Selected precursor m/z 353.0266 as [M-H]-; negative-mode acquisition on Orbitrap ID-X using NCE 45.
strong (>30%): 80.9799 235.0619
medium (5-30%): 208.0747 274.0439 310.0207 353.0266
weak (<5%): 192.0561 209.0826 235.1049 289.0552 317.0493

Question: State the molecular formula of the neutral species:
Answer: C17H11ClN4OS
Question: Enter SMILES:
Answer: O=C(Nc1ccc(-c2nc3ccncc3[nH]2)cc1)c1csc(Cl)c1
